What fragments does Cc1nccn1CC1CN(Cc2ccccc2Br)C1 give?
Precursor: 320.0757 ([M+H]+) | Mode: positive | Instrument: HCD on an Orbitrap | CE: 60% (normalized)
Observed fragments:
168.9647: 100 [C7H6Br+]; 123.0914: 12 [C7H11N2+]; 90.0461: 9 [C7H6+]; 82.0648: 4 [C5H8N+]; 89.0383: 2 [C7H5+]
